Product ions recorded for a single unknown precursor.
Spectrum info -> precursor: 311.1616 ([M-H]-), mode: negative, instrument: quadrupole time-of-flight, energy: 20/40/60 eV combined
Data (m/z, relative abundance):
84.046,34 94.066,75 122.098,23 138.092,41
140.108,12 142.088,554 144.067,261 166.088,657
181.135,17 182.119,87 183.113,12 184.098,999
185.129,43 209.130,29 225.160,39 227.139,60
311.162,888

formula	C15H24N2O5
smiles	CC(=O)NC(C(=O)N1CCOC(CC(=O)O)C1)C1CCCC1
name	2-[4-(2-cyclopentyl-2-acetamidoacetyl)morpholin-2-yl]acetic acid
